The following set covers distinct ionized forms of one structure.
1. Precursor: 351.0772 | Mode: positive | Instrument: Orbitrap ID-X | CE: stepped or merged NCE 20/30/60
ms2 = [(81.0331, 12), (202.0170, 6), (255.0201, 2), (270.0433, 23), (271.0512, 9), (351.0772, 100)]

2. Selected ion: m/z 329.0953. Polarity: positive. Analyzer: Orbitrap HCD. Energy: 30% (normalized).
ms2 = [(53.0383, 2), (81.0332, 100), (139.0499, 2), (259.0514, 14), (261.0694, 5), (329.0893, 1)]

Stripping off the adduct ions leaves 328.0880 from 351.0772 as [M+Na]+; 328.0880 from 329.0953 as [M+H]+.
Q: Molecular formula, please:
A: C17H16N2O3S
Q: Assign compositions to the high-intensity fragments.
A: from the [M+Na]+ precursor, 271.0512 C12H12N2NaO2S+, 270.0433 C12H11N2NaO2S+, 202.0170 C8H7N2NaOS+, 81.0331 C5H5O+
Q: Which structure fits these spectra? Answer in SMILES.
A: COc1cccc2sc(N(Cc3ccco3)C(=O)C3CC3)nc12
